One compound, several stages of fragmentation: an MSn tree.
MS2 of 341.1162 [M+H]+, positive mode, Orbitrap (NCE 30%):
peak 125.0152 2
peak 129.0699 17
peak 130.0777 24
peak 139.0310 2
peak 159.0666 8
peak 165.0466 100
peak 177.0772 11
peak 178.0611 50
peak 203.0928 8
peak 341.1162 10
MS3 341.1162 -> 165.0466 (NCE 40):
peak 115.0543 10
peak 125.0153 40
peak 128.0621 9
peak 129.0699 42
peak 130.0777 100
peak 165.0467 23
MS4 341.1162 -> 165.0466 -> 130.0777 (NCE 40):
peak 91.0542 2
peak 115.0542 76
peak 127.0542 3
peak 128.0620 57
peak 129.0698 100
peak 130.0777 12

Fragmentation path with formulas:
C18H18ClN4O+ -(C8H8N4O)-> C10H10Cl+ -(Cl)-> C10H10+
{"formula": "C18H17ClN4O", "smiles": "Cc1nc2nccc(C(=O)NC3CC(c4ccc(Cl)cc4)C3)c2[nH]1"}
